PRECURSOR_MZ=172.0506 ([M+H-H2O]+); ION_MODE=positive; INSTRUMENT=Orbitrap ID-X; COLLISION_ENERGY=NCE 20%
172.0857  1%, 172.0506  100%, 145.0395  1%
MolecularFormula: C9H7N3O2
